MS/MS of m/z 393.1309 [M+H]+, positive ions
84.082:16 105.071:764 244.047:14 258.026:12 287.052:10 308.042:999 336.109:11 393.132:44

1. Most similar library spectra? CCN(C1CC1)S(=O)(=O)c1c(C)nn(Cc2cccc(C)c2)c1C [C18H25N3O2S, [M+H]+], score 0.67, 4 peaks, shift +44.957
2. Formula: C19H24N2O3S2
3. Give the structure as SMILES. Cc1ccccc1CN(C)C(=O)c1sccc1S(=O)(=O)N1CCCCC1
4. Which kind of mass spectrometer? Bruker timsTOF Pro 2
5. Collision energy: 20 eV
6. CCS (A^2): 186.4
